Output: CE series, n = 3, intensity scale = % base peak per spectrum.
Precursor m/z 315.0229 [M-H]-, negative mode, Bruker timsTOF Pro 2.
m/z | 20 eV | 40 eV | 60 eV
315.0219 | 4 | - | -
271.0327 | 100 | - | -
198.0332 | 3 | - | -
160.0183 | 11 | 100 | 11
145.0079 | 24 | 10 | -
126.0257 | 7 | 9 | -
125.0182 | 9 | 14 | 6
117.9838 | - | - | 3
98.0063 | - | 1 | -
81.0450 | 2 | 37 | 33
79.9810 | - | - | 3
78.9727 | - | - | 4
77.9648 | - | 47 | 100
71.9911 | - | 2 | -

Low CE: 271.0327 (C9H11N4O2S2-) most intense. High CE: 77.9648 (NO2S-) most intense.
{"fragments": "271.0327 C9H11N4O2S2-; 160.0183 C4H6N3O2S-; 145.0079 C4H5N2O2S-; 125.0182 C5H5N2S-; 81.0450 C4H5N2-; 77.9648 NO2S-", "formula": "C10H12N4O4S2", "smiles": "Cc1sc(CNS(=O)(=O)c2cnn(C)c2)nc1C(=O)O"}
